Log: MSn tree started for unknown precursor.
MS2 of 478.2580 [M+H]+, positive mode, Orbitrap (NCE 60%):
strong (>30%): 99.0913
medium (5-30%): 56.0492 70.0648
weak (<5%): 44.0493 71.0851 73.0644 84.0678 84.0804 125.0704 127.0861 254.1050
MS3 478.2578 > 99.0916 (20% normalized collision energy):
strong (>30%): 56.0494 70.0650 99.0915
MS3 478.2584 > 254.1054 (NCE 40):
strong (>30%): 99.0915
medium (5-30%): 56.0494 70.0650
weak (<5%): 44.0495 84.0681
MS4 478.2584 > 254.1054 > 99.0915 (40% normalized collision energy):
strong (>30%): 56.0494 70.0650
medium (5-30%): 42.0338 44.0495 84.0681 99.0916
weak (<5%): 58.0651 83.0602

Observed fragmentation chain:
C24H37ClN5O3+ -(C19H26ClN3O3)-> C5H11N2+
C24H37ClN5O3+ -(C12H20N2O2)-> C12H17ClN3O+ -(C7H6ClNO)-> C5H11N2+
Formula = C24H36ClN5O3
Smiles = CCC(CC)C(=O)N1CCC(NC(=O)N2CCN(CC(=O)Nc3ccccc3Cl)CC2)CC1
